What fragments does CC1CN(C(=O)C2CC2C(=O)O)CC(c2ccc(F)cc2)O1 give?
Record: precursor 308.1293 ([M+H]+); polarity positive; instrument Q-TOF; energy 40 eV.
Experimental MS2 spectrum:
124.0396	100
152.0714	86
112.0396	66
178.1033	49
95.0128	44
113.0240	42
94.0291	40
123.0604	23
97.0299	13
136.0560	13
109.0454	10
84.0441	10
Ion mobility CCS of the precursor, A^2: 175.0
